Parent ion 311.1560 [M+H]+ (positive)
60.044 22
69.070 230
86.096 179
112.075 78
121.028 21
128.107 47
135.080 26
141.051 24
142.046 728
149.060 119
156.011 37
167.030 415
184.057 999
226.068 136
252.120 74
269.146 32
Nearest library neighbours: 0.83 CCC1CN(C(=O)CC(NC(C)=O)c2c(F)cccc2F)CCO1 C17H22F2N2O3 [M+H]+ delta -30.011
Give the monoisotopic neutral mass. 310.1493
Provide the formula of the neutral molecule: C16H20F2N2O2
Write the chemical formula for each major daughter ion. 252.120 C14H16F2NO+, 226.068 C11H10F2NO2+, 184.057 C9H8F2NO+, 167.030 C9H5F2O+, 142.046 C7H6F2N+, 112.075 C6H10NO+, 86.096 C5H12N+, 69.070 C5H9+
Compound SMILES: CC(=O)NC(CC(=O)NC1CCCC1)c1c(F)cccc1F
Name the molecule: N-cyclopentyl-3-(2,6-difluorophenyl)-3-acetamidopropanamide
Which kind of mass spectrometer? Orbitrap ID-X
CE: NCE 30%
